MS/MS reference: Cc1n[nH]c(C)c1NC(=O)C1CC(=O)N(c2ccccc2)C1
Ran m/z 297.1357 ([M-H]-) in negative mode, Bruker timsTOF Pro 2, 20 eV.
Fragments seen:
**abundant [above 30% of base peak]** 192.0775 297.1358
**less abundant [5-30%]** 136.0511 164.0826 204.0768
CCS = 173.4
